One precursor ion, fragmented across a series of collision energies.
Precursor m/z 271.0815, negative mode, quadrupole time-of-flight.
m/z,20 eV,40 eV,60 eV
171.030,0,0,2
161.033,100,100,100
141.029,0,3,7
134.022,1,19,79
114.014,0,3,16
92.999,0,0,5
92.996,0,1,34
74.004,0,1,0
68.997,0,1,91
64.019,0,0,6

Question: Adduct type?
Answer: [M-H]-
Question: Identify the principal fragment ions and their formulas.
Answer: 161.033 C6H4F3N2-; 68.997 CF3-
Question: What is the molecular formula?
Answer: C11H11F3N4O
Question: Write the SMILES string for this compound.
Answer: N#CCCCNC(=O)Nc1cc(C(F)(F)F)ccn1
